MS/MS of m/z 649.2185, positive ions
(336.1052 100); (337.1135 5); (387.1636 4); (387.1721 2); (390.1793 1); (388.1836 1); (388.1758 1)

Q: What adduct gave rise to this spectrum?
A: [2M+Na]+
Q: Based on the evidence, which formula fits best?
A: C13H14F3N5O
Q: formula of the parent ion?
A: C26H28F6N10NaO2+
Q: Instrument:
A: Bruker timsTOF Pro 2
Q: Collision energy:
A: 40 eV
Q: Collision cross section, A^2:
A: 269.5
